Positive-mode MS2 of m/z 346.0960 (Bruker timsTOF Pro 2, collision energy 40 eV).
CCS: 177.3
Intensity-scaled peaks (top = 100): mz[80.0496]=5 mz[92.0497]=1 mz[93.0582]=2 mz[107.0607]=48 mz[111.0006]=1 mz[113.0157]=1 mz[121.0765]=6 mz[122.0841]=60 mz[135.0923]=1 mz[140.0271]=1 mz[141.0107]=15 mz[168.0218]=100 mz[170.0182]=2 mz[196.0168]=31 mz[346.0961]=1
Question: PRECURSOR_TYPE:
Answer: [M+H]+
Question: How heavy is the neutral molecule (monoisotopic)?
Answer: 345.0880
Question: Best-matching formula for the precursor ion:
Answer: C17H17ClN3O3+
Question: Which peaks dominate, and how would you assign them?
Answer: 196.0168 C9H7ClNO2+; 168.0218 C8H7ClNO+; 141.0107 C7H6ClO+; 122.0841 C7H10N2+; 121.0765 C7H9N2+; 107.0607 C6H7N2+; 80.0496 C5H6N+
Question: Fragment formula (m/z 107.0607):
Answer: C6H7N2+
Question: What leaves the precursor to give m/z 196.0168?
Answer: C8H10N2O
Question: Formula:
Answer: C17H16ClN3O3
Question: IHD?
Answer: 11
Question: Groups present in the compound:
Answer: amide, lactam, benzene ring, pyridine, aryl chloride
Question: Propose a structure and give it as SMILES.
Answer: CN(Cc1ccncc1)C(=O)CN1C(=O)COc2ccc(Cl)cc21
